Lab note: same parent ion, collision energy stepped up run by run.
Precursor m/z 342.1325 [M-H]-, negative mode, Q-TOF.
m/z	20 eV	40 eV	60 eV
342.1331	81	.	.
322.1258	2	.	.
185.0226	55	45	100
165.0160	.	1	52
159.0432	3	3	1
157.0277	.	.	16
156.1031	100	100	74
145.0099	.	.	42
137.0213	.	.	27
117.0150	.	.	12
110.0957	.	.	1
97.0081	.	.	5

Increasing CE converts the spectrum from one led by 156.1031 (C8H14NO2-) to one led by 185.0226 (C9H4F3O-).
- Assigned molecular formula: C17H20F3NO3
- Annotated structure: O=C(O)CC1CCCN(C(=O)Cc2ccc(C(F)(F)F)cc2)CC1
